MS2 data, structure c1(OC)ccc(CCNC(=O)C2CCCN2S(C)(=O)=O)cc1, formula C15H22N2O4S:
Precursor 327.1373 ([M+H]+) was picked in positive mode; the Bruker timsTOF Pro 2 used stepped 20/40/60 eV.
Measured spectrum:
≤ 5 %	120.0576, 91.0548, 79.0552, 77.0396
5–30 %	327.1381, 105.0706, 103.0552, 70.0663
> 30 %	148.0434, 135.0812
